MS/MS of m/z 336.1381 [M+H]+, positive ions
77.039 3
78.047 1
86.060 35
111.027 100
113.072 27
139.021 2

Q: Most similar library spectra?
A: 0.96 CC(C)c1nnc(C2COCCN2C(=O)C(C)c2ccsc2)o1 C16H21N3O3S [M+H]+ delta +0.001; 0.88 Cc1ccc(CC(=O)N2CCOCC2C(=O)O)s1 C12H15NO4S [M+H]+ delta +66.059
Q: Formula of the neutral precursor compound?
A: C16H21N3O3S
Q: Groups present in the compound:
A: amide; morpholine; thiophene
Q: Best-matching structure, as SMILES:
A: C1OCCN(C(=O)C(C)c2cccs2)C1c1nnc(C(C)C)o1
Q: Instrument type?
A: Bruker timsTOF Pro 2
Q: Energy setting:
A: 40 eV
Q: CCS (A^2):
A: 177.4
